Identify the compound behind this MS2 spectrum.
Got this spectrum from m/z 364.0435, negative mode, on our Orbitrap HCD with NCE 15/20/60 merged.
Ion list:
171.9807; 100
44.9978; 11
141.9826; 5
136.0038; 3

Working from [M+HCOO]-: M = 364.0435 - 44.9982 = 319.0453 Da.
39 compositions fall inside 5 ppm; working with C12H14ClNO7 (-1.8 ppm; RDBE 6).
Breaking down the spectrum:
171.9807 C6H3ClNO3-, loss of C7H12O6
141.9826 C6H3ClO2-, loss of C7H12NO7
44.9978 CHO2-, loss of C12H14ClNO7
Cleaved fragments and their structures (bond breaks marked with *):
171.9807 *Oc1ccc([N+](=O)[O-])cc1Cl
What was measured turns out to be CC1OC(Oc2ccc([N+](=O)[O-])cc2Cl)C(O)C(O)C1O, i.e. C12H14ClNO7.
